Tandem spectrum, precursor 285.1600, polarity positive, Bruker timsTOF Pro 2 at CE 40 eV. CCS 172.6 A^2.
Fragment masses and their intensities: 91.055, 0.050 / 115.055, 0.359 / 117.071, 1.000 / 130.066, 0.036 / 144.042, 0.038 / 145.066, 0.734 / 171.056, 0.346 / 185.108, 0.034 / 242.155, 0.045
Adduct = [M+H-NH3]+
Formula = C17H23N3O2
Smiles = C1CCc2c1cccc2C(=O)N1CCCCC1CNC(N)=O
